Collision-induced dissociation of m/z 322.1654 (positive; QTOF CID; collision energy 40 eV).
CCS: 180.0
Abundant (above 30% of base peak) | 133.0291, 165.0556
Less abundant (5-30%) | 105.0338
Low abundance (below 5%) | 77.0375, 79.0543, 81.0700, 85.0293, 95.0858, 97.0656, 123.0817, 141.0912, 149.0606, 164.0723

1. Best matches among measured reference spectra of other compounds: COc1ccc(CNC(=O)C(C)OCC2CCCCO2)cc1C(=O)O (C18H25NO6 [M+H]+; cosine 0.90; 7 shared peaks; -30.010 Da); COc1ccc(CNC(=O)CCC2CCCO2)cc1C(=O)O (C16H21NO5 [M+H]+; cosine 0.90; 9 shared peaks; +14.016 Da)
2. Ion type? [M+H]+
3. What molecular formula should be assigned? C17H23NO5
4. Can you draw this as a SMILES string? COc1ccc(CNC(=O)CCC2CCCCO2)cc1C(=O)O
